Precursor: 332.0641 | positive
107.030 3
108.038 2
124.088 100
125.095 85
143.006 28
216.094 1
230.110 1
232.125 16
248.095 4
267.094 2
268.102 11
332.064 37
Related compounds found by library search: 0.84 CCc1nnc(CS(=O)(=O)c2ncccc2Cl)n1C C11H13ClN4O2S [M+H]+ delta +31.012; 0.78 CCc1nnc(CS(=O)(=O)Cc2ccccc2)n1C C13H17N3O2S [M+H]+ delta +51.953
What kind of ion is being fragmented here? [M+H]+
Exact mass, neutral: 331.0558
Possible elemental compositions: C13H15ClFN3O2S (+3.2 ppm), C16H14ClN3OS (+6.7 ppm), C12H14ClF4NO3 (-9.1 ppm); 85 CHNOPSFCl formulas within 10 ppm
What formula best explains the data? C13H15ClFN3O2S
Structure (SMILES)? CCc1nnc(CS(=O)(=O)Cc2ccc(F)cc2Cl)n1C
Which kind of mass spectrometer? Bruker timsTOF Pro 2
Which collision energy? stepped 20/40/60 eV
